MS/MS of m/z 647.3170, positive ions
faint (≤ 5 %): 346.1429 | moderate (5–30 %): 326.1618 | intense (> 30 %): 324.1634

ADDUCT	[2M+H]+
FORMULA	C17H25NO3S
PRECURSOR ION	C34H51N2O6S2+
INSTRUMENT	Bruker timsTOF Pro 2
COLLISION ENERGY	20 eV
CCS	246.7
